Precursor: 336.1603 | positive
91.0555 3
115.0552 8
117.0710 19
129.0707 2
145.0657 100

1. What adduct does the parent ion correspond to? [M+H]+
2. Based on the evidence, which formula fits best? C21H21NO3
3. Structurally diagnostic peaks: 91.0555 = benzyl/tropylium
4. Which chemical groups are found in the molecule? carboxylic acid, amide, benzene ring, pyrrolidine
5. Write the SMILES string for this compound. N1(C(=O)c2ccc3c(c2)CCC3)CC(C(=O)O)C(c2ccccc2)C1
6. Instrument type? Bruker timsTOF Pro 2
7. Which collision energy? 40 eV
8. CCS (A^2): 184.3
